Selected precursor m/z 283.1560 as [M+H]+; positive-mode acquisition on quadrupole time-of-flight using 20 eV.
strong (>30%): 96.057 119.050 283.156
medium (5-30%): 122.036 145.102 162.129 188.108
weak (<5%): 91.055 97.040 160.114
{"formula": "C16H18N4O", "smiles": "Cc1ccccc1C1CCCN1C(=O)Nc1ccncn1", "name": "2-(2-methylphenyl)-N-(pyrimidin-4-yl)pyrrolidine-1-carboxamide"}
